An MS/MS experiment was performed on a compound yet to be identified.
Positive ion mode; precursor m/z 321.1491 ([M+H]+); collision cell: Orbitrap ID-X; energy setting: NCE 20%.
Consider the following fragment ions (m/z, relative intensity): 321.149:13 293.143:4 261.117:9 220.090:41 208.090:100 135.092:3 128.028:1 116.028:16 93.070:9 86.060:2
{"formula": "C14H20N6OS", "smiles": "COCc1cn(C2CC3CCC(C2)N3c2nc(C)ns2)nn1"}
